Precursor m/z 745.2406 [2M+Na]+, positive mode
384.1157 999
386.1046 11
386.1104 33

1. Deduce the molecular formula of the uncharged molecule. C18H20FN3O2S
2. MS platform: Bruker timsTOF Pro 2
3. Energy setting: 20 eV
4. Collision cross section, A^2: 259.3
